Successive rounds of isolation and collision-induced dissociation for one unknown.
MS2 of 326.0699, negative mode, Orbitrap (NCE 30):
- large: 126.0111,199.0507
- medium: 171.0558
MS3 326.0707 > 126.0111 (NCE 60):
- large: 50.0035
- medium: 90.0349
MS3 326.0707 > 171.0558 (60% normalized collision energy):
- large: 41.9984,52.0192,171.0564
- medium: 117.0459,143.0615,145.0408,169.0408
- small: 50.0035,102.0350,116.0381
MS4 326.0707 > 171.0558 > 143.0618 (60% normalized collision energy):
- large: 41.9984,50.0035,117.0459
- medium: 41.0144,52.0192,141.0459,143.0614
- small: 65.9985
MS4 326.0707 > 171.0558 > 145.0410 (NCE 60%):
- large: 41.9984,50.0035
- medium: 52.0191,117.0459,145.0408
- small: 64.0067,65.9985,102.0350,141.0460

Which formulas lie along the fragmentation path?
C17H13ClN3O2- -(C11H8N2O2)-> C6H5ClN-
C17H13ClN3O2- -(C7H6ClNO)-> C10H7N2O- -(CO)-> C9H7N2-
C17H13ClN3O2- -(C7H6ClNO)-> C10H7N2O- -(C2H2)-> C8H5N2O-
How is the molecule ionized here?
[M-H]-
What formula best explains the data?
C17H14ClN3O2
Candidate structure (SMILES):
c1cccc2[nH]c(CCC(=O)Nc3cccc(Cl)c3)nc(=O)c12
